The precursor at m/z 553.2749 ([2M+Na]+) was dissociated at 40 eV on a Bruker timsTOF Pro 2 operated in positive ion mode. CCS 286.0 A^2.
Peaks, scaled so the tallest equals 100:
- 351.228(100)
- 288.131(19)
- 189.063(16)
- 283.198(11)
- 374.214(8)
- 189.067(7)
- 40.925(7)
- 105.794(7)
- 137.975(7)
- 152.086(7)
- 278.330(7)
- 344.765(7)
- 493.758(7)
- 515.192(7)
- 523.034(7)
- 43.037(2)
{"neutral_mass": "265.1426", "precursor_ion": "C26H38N6NaO6+", "formula": "C13H19N3O3", "rdbe": "6", "groups": "carboxylic acid; amide; pyrazole", "smiles": "CCN(C(=O)c1cnn(CC2CC2)c1)C(C)C(=O)O", "name": "2-{1-[1-(cyclopropylmethyl)-1H-pyrazol-4-yl]-N-ethylformamido}propanoic acid"}
